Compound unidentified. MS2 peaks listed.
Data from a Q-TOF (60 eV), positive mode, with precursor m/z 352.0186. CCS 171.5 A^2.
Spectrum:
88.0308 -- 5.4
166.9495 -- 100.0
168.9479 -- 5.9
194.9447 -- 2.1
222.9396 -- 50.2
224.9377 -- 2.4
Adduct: [M+H]+
Formula: C15H14BrNO4
Smiles: c1ccc(Br)c2oc(C(=O)N3CCC(C)(C(=O)O)C3)cc12
